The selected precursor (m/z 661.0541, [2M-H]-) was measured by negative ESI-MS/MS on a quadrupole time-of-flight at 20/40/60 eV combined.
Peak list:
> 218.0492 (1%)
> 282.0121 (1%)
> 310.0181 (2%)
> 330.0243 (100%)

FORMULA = C11H11ClFN5O2S
PRECURSOR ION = C22H21Cl2F2N10O4S2-
